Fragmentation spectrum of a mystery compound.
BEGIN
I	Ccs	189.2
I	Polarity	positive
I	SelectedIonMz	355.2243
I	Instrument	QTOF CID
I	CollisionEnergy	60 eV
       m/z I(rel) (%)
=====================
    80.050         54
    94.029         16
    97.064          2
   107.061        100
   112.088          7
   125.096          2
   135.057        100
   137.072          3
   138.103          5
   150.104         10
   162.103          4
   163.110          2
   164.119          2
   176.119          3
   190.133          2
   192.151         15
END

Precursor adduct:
[M+H]+
Formula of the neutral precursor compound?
C19H26N6O
Proposed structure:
c1(C)nc(C)ncc1C(=O)N1CC(c2nc(C(C)C)n[nH]2)C(C2CC2)C1
